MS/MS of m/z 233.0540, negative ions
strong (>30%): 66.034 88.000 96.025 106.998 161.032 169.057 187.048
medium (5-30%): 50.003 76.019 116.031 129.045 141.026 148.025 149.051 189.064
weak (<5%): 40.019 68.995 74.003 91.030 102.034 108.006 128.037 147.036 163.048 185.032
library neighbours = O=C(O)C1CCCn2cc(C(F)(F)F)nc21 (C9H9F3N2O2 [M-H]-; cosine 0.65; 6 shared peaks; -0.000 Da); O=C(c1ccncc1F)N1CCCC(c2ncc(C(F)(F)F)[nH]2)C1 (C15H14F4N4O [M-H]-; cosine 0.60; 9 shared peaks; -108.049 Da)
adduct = [M-H]-
neutral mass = 234.0616
candidate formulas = C7H6N8O2 (-0.4 ppm), C9H9F3N2O2 (-1.4 ppm), C7H14N4OS2 (+1.6 ppm); 7 CHNOPSFCl formulas within 5 ppm
formula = C9H9F3N2O2
groups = carboxylic acid, imidazole, trifluoromethyl
smiles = O=C(O)c1c(C(F)(F)F)nc2n1CCCC2
instrument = Orbitrap ID-X
collision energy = NCE 60
